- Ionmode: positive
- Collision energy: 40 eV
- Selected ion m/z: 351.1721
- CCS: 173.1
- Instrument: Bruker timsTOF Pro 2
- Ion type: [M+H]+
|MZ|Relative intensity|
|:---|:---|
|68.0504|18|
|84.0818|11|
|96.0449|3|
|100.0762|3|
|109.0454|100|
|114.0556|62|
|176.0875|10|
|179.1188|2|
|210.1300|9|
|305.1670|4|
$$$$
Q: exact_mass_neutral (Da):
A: 350.1642
Q: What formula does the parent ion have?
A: C18H24FN2O4+
Q: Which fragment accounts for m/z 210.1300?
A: C12H17FNO+
Q: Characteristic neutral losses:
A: CH2O2 (formic acid (or H2O + CO)) to 305.1670
Q: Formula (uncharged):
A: C18H23FN2O4
Q: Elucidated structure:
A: O=C(O)C1CCC(C(=O)N2CCC(OCc3ccc(F)cc3)CC2)N1
